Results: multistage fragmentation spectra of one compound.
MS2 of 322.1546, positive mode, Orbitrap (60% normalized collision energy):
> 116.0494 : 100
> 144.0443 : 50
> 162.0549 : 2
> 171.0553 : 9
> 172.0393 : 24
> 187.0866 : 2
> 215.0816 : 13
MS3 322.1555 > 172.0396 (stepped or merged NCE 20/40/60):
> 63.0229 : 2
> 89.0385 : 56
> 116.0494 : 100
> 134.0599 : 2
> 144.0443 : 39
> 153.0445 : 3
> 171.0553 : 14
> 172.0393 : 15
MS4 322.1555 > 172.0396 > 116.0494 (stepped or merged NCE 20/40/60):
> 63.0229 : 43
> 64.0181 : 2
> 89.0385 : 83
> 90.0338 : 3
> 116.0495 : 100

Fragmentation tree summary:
C19H20N3O2+ -(C9H14N2)-> C10H6NO2+ -(C2O2)-> C8H6N+
Q: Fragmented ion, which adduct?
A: [M+H]+
Q: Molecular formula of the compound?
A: C19H19N3O2
Q: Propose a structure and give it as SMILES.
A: CN(CCNC(=O)c1cc(=O)[nH]c2ccccc12)c1ccccc1
